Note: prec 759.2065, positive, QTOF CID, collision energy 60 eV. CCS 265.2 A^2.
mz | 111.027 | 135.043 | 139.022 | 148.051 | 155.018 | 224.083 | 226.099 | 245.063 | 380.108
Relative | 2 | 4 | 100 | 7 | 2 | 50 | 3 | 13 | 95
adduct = [2M+H]+
formula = C20H17N3O3S
fragments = 224.083 C13H10N3O+, 148.051 C7H6N3O+, 139.022 C7H7OS+
smiles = Cc1ccc(S(=O)(=O)c2ccc(Cn3nc4ccccn4c3=O)cc2)cc1
